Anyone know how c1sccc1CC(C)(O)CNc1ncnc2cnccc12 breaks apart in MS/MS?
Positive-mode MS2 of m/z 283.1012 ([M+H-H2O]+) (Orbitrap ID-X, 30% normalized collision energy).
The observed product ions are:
intense (>30%)	137.0417 [C8H9S+]
moderate (5-30%)	97.0104 [C5H5S+] / 147.0660 [C7H7N4+] / 159.0664 [C8H7N4+] / 199.0977 [C11H11N4+] / 283.1014 [C15H15N4S+]
faint (<5%)	79.0210 / 266.0750 [C15H12N3S+]
